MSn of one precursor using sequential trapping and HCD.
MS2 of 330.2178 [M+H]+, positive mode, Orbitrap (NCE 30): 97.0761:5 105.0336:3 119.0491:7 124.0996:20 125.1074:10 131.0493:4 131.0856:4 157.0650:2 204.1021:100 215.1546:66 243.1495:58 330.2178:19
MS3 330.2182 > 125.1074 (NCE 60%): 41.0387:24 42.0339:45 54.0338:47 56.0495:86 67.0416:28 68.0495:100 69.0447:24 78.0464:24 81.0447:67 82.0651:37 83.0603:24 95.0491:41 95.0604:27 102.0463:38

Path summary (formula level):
C19H28N3O2+ -(C12H15NO2)-> C7H13N2+
1. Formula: C19H27N3O2
2. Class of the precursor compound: Benzene and substituted derivatives / Benzoic acids and derivatives
3. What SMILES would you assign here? O=C(c1ccc(CN2CCOCC2)cc1)N1CCN(C2CC2)CC1
4. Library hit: Bavisant
